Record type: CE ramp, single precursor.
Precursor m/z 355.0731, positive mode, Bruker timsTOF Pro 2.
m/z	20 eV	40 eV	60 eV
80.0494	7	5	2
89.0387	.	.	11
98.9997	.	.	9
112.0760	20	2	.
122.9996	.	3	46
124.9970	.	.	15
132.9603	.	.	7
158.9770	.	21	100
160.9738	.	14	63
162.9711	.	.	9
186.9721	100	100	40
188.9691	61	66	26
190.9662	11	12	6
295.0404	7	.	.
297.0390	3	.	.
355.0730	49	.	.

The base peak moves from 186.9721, C8H5Cl2O+, at the lowest energy to 158.9770, C7H5Cl2+, at the highest.
How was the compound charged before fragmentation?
[M+H]+
Q: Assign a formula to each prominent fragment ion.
186.9721 C8H5Cl2O+, 158.9770 C7H5Cl2+, 122.9996 C7H4Cl+, 112.0760 C6H10NO+, 89.0387 C7H5+
Anyone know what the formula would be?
C15H16Cl2N4O2
Output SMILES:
n1nc(C2CN(C(=O)c3ccc(C)c(Cl)c3Cl)CC2OC)c[nH]1
